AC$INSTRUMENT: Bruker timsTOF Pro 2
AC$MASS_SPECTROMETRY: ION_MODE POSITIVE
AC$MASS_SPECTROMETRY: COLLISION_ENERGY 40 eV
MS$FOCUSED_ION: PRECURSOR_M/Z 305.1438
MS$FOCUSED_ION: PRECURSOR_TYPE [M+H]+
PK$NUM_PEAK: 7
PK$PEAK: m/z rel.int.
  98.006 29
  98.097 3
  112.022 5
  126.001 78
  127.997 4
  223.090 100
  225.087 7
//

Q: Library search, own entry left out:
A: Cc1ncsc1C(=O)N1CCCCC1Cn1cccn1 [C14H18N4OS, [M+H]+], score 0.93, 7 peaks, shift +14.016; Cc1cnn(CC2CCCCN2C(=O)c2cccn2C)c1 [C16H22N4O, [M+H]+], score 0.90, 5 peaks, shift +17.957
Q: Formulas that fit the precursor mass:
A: C15H20N4OS (+2.4 ppm), C9H22F2N4O3S (-5.1 ppm), C8H17FN10S (+7.5 ppm); 32 CHNOPSFCl formulas within 10 ppm
Q: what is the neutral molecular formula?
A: C15H20N4OS
Q: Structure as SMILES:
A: Cc1cnn(CC2CCCCN2C(=O)c2cnc(C)s2)c1
